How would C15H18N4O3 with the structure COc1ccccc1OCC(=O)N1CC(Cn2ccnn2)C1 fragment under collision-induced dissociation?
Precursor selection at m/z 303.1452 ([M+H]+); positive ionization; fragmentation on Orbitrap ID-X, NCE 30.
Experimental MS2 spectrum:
70.065	11
108.055	100
117.069	14
122.036	18
137.059	53
140.081	20
162.067	11
303.146	22
